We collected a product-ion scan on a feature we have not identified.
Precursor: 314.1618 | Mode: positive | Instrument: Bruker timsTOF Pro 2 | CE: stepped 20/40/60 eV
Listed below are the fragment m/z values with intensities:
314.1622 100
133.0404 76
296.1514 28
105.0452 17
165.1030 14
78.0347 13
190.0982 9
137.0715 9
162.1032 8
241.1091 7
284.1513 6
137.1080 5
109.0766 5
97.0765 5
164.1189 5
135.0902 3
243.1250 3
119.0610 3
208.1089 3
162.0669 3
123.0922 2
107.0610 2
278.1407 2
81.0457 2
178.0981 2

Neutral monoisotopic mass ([M+H]+): 314.1618 - 1.0073 = 313.1545 Da
Formula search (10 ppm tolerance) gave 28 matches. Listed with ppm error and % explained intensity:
C13H20FN5O3 -1.6 ppm, 92%
C16H19N5O2 +2.1 ppm, 98%
C14H24N3O3P -3.2 ppm, 80%
C11H20ClN9 +4.8 ppm, 83%
With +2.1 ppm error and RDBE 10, C16H19N5O2 fits the fragments better than the alternatives.
Working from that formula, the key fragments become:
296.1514 C16H18N5O+, loss of water (H2O)
190.0982 C10H12N3O+, loss of C6H8N2O
165.1030 C9H13N2O+, loss of C7H7N3O
137.0715 C7H9N2O+, loss of C9H11N3O
133.0404 C7H5N2O+, loss of C9H15N3O
105.0452 C6H5N2+, loss of C10H15N3O2
78.0347 C5H4N+, loss of C11H16N4O2
Substructures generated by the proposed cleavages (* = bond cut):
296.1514 *CCC(NC(=O)c1cc(C#N)cn1C)C(*)c1nccn1CC
190.0982 *CCC(*)NC(=O)c1cc(C#N)cn1C
165.1030 *C1CCOC1c1nccn1CC
133.0404 *C(=O)c1cc(C#N)cn1C
Everything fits 4-cyano-N-[(2S,3S)-2-(1-ethyl-1H-imidazol-2-yl)oxolan-3-yl]-1-methyl-1H-pyrrole-2-carboxamide, C16H19N5O2, SMILES CCn1ccnc1C1OCCC1NC(=O)c1cc(C#N)cn1C.
Isomers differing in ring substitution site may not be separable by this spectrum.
